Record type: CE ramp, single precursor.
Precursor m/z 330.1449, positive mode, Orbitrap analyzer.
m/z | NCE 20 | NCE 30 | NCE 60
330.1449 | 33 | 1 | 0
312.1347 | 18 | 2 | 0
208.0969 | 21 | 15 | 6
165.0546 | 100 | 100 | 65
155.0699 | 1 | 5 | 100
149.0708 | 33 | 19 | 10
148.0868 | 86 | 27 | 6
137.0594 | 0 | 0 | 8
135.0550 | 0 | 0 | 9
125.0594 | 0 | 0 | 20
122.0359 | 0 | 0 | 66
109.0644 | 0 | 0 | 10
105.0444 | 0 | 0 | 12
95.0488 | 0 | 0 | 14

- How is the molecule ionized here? [M+H]+
- Fragmentation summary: 312.1347 C17H18N3O3+; 208.0969 C11H14NO3+; 165.0546 C9H9O3+; 149.0708 C8H9N2O+; 148.0868 C8H10N3+; 125.0594 C7H9O2+; 109.0644 C7H9O+; 105.0444 C6H5N2+
- Empirical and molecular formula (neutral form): C17H19N3O4
- Molecular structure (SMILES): COc1cc(OC)cc(C(=O)NCCNC(=O)c2ccccn2)c1
